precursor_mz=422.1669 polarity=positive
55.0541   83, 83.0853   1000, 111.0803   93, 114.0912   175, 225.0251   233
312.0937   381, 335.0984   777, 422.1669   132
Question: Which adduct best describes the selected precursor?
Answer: [M+H]+
Question: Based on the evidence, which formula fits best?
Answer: C21H28ClN3O2S
Question: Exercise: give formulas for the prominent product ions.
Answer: 335.0984 C17H20ClN2OS+, 312.0937 C14H19ClN3OS+, 225.0251 C10H10ClN2S+, 114.0912 C6H12NO+, 111.0803 C7H11O+, 83.0853 C6H11+, 55.0541 C4H7+
Question: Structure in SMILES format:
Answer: C(CN1CCOCC1)N(C(=O)C1CCCCC1)c1nc2c(C)c(Cl)ccc2s1
Question: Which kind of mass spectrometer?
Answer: Orbitrap ID-X
Question: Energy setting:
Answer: NCE 30%
